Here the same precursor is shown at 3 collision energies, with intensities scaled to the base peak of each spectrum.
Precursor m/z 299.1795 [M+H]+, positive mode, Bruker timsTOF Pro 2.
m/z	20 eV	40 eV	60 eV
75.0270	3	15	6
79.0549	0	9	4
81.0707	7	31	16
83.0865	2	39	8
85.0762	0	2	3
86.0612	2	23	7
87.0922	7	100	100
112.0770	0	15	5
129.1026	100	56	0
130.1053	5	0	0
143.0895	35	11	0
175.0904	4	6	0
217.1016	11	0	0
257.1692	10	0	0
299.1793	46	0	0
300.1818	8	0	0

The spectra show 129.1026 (C6H13N2O+) as the strongest signal at low energy, with 87.0922 (C4H11N2+) taking its place at high energy.
{"fragments": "257.1692 C13H25N2OS+, 217.1016 C9H17N2O2S+, 143.0895 C8H15S+, 129.1026 C6H13N2O+, 112.0770 C6H10NO+, 87.0922 C4H11N2+, 86.0612 C4H8NO+, 83.0865 C6H11+", "formula": "C15H26N2O2S", "smiles": "C1CN(C(C)=O)CCN1C(=O)C(C)SCC1CCCC1"}
